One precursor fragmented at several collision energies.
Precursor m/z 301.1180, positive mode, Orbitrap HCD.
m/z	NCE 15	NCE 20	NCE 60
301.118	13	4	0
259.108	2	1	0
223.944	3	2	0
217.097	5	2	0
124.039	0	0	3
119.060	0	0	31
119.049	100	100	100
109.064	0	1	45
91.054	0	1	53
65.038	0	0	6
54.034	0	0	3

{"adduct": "[M+H]+", "fragments": "119.060 C7H7N2+; 119.049 C8H7O+; 91.054 C7H7+", "formula": "C16H16N2O4", "name": "N'-[(1E)-1-(4-hydroxy-6-methyl-2-oxo-2H-pyran-3-yl)ethylidene]-3-methylbenzohydrazide", "smiles": "CC(=NNC(=O)c1cccc(C)c1)c1c(O)cc(C)oc1=O"}
